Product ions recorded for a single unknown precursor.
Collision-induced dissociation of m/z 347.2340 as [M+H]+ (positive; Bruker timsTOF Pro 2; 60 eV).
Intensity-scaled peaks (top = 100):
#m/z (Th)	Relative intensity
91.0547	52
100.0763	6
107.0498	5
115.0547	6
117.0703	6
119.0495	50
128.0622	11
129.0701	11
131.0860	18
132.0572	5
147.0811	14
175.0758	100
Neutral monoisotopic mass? 346.2256
Q: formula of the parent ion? C20H31N2O3+
Fragmentation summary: 175.0758 C11H11O2+, 119.0495 C8H7O+, 91.0547 C7H7+
Any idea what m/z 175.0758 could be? C11H11O2+
What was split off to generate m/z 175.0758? C9H20N2O
Class-specific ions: 100.0763 = methylene-morpholinium; 91.0547 = benzyl/tropylium
Formula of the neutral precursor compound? C20H30N2O3
Rings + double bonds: 7
What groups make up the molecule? amide; tertiary amine; benzene ring; morpholine
Which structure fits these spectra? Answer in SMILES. CC(C)C(CNC(=O)c1cccc(C2CCOC2)c1)N1CCOCC1
